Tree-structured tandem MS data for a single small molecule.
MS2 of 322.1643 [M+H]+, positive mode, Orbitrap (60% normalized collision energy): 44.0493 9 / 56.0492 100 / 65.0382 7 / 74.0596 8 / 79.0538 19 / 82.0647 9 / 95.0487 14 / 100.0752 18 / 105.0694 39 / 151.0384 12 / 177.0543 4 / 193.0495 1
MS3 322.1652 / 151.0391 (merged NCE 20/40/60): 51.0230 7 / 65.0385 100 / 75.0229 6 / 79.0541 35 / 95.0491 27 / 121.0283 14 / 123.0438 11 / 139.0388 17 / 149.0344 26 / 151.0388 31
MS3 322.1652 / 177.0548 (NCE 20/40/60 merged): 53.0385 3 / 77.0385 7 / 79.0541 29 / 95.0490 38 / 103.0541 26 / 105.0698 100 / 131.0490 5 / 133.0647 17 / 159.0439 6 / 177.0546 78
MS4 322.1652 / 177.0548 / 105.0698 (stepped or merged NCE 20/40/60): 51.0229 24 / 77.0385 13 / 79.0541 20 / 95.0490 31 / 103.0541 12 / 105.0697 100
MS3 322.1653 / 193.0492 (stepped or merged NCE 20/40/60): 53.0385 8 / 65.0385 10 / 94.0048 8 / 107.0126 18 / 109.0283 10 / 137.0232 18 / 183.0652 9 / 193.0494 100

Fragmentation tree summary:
C17H24NO5+, minus C9H17NO2 gives C8H7O3+
C17H24NO5+, minus C7H15NO2 gives C10H9O3+, minus C2O3 gives C8H9+
C17H24NO5+, minus C7H15NO gives C10H9O4+
What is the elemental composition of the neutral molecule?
C17H23NO5
What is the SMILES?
O=C(O)c1ccc(OCC(O)CN2CCOCC23CCC3)cc1
